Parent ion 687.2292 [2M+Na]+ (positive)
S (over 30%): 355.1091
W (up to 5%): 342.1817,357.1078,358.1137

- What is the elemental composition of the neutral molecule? C17H20N2O3S
- Instrument: Bruker timsTOF Pro 2
- Which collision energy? 40 eV
- Collision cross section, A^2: 270.6
